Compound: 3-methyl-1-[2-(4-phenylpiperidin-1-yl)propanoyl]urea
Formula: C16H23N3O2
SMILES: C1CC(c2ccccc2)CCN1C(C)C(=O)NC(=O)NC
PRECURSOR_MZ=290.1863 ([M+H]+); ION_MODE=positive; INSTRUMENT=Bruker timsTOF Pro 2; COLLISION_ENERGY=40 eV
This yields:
+++ (over 30%)	188.144 [C13H18N+]
++ (5 to 30%)	84.081 [C5H10N+], 103.055 [C8H7+], 131.086 [C10H11+]
+ (up to 5%)	91.055 [C7H7+], 129.068 [C5H9N2O2+]
Ion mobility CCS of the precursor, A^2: 171.4
